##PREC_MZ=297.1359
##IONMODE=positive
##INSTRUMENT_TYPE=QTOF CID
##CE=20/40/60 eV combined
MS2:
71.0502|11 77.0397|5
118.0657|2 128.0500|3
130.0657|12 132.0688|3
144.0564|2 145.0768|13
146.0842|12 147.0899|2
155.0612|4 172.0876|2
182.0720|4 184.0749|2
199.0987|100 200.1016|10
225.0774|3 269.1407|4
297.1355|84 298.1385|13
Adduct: [M+H]+
Neutral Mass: 296.1273
Fragments: 269.1407 C15H17N4O+; 199.0987 C11H11N4+; 182.0720 C11H8N3+; 155.0612 C10H7N2+; 77.0397 C6H5+; 71.0502 C4H7O+
Diagnostic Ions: 77.0397 = phenyl
Formula: C16H16N4O2
Groups: amide; nitrile; benzene ring; pyrazole
Smiles: c1cccc(-n2nc(C#N)c(C)c2NC(=O)C2CCCO2)c1
